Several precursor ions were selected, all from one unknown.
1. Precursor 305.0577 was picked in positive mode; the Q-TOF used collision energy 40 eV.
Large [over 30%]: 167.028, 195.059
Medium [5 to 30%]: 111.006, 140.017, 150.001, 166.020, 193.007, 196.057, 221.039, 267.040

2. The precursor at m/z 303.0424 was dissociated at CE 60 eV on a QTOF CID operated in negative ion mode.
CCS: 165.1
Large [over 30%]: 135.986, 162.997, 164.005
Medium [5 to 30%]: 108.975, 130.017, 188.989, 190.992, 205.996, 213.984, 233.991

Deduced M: 304.0504 from 305.0577 as [M+H]+; 304.0497 from 303.0424 as [M-H]-.
Formula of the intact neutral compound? C12H11F3N2O2S
List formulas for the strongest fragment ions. from the [M-H]- precursor, 233.991 C10H3FN2O2S-; 190.992 C8H3N2O2S-; 188.989 C9H3NO2S-; 164.005 C7H4N2OS-; 162.997 C7H3N2OS-
Assigned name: N-(6-ethoxy-1,3-benzothiazol-2-yl)-3,3,3-trifluoropropanamide
Write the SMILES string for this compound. CCOc1ccc2nc(NC(=O)CC(F)(F)F)sc2c1
